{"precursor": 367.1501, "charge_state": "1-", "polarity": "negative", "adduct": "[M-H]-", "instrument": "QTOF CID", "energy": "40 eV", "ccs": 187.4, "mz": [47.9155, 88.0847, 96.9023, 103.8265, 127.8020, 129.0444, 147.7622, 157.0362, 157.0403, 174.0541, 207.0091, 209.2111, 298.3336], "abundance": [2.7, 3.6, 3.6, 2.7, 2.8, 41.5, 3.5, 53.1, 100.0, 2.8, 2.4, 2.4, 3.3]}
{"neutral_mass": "368.1572", "formula": "C16H19F3N6O", "groups": "amide; tertiary amine; benzene ring; piperazine; trifluoromethyl", "smiles": "CC1CN(C(=O)Cc2ccc(-n3cnnn3)cc2)CCN1CC(F)(F)F", "name": "1-[3-methyl-4-(2,2,2-trifluoroethyl)piperazin-1-yl]-2-[4-(1H-1,2,3,4-tetrazol-1-yl)phenyl]ethan-1-one"}
